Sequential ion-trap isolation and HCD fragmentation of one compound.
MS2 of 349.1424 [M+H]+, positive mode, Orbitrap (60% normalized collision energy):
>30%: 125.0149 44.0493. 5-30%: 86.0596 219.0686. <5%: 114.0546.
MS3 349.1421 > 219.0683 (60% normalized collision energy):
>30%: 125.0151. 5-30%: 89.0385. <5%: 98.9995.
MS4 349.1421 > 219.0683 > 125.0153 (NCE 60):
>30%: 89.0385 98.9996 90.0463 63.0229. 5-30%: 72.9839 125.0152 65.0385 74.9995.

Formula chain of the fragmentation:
C17H22ClN4O2+ -(C5H10N2O2)-> C12H12ClN2+ -(C5H6N2)-> C7H6Cl+
{"formula": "C17H21ClN4O2", "smiles": "CC(=O)N(C)CC(=O)NCCc1cn(Cc2ccc(Cl)cc2)cn1"}
